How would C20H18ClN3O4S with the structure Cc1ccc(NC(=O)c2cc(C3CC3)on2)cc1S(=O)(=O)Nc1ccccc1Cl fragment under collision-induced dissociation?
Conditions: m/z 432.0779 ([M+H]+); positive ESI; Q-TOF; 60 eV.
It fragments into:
mz,intensity
69.034,17
77.039,14
104.050,21
106.065,10
127.019,90
132.045,32
136.040,100
143.065,16
145.075,6
169.077,13
170.084,9
171.056,9
197.071,20
198.077,10
211.087,6
